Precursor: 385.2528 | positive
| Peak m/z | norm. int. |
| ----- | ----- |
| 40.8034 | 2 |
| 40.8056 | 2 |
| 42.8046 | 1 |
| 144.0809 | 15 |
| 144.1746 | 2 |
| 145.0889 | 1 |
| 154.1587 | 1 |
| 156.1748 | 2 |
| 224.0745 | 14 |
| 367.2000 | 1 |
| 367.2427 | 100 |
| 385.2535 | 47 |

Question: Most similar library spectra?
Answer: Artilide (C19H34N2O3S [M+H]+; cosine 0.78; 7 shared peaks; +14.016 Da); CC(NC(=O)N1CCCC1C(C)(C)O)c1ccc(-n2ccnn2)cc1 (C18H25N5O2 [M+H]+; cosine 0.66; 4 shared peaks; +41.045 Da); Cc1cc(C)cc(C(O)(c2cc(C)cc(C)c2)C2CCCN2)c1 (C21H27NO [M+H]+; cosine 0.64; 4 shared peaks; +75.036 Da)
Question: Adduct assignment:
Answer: [M+H]+
Question: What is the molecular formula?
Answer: C20H36N2O3S
Question: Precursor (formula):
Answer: C20H37N2O3S+
Question: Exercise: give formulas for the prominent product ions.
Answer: 367.2427 C20H35N2O2S+; 224.0745 C11H14NO2S+; 144.0809 C10H10N+
Question: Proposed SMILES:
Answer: CCCCCCCN(CC)CCCC(O)c1ccc(NS(C)(=O)=O)cc1
Question: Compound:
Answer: Ibutilide
Question: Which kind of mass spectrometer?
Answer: Orbitrap ID-X
Question: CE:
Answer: NCE 20
